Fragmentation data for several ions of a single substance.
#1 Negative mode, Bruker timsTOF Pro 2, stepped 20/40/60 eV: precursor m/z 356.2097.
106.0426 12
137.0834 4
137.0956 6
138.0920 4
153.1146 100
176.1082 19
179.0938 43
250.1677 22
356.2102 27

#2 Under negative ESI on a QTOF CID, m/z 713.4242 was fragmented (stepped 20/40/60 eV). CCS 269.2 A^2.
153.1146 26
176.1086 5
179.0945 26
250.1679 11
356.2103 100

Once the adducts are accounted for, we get 357.2170 from 356.2097 as [M-H]-, 357.2157 from 713.4242 as [2M-H]-.
formula	C19H27N5O2
fragments	from the [2M-H]- precursor, 356.2103 C19H26N5O2-, 250.1679 C12H20N5O-, 179.0945 C8H11N4O-, 176.1086 C11H14NO-, 153.1146 C7H13N4-
smiles	CC1(C)CN(C(=O)NCc2n[nH]c(C(C)(C)C)n2)Cc2ccccc2O1
